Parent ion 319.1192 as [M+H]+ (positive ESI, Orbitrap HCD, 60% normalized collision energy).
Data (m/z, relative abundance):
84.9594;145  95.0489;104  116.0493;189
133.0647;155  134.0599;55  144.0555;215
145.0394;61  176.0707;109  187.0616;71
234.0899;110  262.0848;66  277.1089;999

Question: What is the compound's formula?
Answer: C18H14N4O2
Question: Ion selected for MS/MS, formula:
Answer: C18H15N4O2+
Question: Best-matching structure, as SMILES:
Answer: COc1cccc(-c2cc(=O)n3[nH]c(-c4ccccc4)nc3n2)c1
